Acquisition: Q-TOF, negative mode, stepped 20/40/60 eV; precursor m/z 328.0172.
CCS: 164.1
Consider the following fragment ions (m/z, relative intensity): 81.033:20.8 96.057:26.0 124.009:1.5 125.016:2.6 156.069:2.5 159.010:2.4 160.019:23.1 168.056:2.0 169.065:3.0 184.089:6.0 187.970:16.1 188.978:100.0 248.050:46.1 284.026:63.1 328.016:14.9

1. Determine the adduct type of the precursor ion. [M-H]-
2. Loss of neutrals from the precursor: CO2 (carbon dioxide) to 284.026
3. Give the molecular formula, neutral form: C12H12ClN3O4S
4. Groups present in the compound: carboxylic acid; aniline nitrogen; sulfonamide; benzene ring; pyrazole; aryl chloride
5. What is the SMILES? Cc1c(Cl)cc(S(=O)(=O)Nc2ccn(C)n2)cc1C(=O)O
